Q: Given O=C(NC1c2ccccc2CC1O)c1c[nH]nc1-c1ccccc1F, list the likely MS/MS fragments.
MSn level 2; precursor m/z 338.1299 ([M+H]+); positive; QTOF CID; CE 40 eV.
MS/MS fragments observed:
#Mass, intensity
79.055, 287
105.070, 810
122.039, 380
124.005, 143
132.079, 473
133.066, 1000
163.068, 455
189.046, 955
195.080, 53
206.072, 278
CCS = 256.2
